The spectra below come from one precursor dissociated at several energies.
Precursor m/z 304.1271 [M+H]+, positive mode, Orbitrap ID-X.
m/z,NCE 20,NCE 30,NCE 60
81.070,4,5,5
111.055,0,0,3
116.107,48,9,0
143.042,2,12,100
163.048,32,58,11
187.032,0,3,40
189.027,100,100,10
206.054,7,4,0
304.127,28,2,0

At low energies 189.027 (C7H4F3N2O+) dominates the spectrum; 143.042 (C6H5F2N2+) does so at high energies.
1. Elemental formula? C13H16F3N3O2
2. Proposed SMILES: c1cc(NC(=O)NC2(CO)CCCC2)cnc1C(F)(F)F
3. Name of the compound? 3-[1-(hydroxymethyl)cyclopentyl]-1-[6-(trifluoromethyl)pyridin-3-yl]urea
